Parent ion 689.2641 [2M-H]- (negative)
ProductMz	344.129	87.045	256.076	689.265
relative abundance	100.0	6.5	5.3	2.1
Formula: C14H23N3O5S
Parent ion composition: C28H45N6O10S2-
Fragment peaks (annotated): 256.076 C10H14N3O3S-; 87.045 C4H7O2-
Structure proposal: CCn1cc(S(=O)(=O)N2CCC(O)(C(C)(C)C(=O)O)CC2)cn1
Which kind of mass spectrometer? Bruker timsTOF Pro 2
CE: 20/40/60 eV combined
Collision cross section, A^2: 242.9
